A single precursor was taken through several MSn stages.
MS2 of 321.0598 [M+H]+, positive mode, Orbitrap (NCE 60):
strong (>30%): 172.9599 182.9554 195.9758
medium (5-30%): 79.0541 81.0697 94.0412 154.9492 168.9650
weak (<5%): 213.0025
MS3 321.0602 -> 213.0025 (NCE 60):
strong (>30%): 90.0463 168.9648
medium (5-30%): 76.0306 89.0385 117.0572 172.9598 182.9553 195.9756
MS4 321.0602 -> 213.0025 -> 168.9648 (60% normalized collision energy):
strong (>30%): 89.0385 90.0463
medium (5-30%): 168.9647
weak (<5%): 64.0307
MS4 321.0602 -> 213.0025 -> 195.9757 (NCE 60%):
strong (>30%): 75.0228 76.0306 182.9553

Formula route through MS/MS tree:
C15H18BrN2O+ -(C7H8O)-> C8H10BrN2+ -(CH4N2)-> C7H6Br+
C15H18BrN2O+ -(C7H8O)-> C8H10BrN2+ -(H3N)-> C8H7BrN+
Composition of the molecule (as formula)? C15H17BrN2O
Structure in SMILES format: CC(=NNC(=O)C1CC12CCC2)c1ccc(Br)cc1
